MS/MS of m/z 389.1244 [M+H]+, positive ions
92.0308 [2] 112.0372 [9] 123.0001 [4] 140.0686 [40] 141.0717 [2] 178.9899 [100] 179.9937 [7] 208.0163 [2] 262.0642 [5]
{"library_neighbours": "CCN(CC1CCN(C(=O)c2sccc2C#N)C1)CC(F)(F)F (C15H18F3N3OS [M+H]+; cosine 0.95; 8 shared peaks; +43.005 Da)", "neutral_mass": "388.1165", "formula": "C18H20ClF3N2O2", "fragments": "262.0642 C14H13ClNO2+, 178.9899 C9H4ClO2+, 140.0686 C5H9F3N+, 112.0372 C3H5F3N+", "groups": "amide, tertiary amine, benzene ring, pyrrolidine, furan, trifluoromethyl, aryl chloride", "smiles": "c12cc(Cl)ccc1oc(C(=O)N1CCC(CN(CC)CC(F)(F)F)C1)c2", "instrument": "Bruker timsTOF Pro 2", "collision_energy": "40 eV", "ccs": "185.9"}
